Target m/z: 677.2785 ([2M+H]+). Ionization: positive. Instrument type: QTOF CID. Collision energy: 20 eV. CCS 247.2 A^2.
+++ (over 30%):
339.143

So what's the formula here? C16H17F3N4O. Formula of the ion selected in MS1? C32H35F6N8O2+. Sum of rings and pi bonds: 9.
